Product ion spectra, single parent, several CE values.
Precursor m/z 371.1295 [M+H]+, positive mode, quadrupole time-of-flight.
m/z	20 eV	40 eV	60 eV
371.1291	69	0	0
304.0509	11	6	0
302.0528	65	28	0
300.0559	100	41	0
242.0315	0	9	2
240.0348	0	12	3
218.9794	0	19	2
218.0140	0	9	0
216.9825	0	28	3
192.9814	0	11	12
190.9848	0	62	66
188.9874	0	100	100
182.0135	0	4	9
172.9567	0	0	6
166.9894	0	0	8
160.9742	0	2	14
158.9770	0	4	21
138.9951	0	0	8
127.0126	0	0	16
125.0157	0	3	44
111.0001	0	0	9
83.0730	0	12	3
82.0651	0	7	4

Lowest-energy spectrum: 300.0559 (C14H16Cl2NO2+) on top. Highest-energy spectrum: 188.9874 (C8H7Cl2O+) on top.
MS2 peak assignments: 300.0559 C14H16Cl2NO2+, 240.0348 C12H12Cl2N+, 216.9825 C9H7Cl2O2+, 188.9874 C8H7Cl2O+, 158.9770 C7H5Cl2+, 125.0157 C7H6Cl+, 83.0730 C5H9N+. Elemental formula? C18H24Cl2N2O2. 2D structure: COC(=O)C(c1cccc(Cl)c1Cl)N1CCCC(N2CCCC2)C1. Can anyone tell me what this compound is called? methyl 2-(2,3-dichlorophenyl)-2-[3-(pyrrolidin-1-yl)piperidin-1-yl]acetate.
